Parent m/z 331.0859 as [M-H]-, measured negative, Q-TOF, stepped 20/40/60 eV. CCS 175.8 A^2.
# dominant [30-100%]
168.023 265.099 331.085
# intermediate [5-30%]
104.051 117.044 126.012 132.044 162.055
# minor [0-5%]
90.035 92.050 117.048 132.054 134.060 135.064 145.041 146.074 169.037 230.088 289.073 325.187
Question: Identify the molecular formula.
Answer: C17H17ClN2O3
Question: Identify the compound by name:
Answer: 2-chloro-5-acetamido-N-(2-hydroxy-1-phenylethyl)benzamide
Question: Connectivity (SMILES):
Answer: CC(=O)Nc1ccc(Cl)c(C(=O)NC(CO)c2ccccc2)c1
